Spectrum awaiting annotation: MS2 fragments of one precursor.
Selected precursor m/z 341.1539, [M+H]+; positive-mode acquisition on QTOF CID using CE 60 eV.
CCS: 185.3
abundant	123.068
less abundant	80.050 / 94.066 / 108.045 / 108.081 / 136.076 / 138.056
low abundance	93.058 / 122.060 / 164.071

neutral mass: 340.1457
precursor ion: C16H25N2O4S+
fragments: 136.076 C8H10NO+, 123.068 C7H9NO+, 122.060 C7H8NO+, 108.081 C7H10N+, 108.045 C6H6NO+, 94.066 C6H8N+, 80.050 C5H6N+
formula: C16H24N2O4S
rdbe: 6
groups: amide; pyridine
smiles: CN(C(=O)CS(=O)(=O)Cc1ccn(C)c(=O)c1)C1CCCCC1
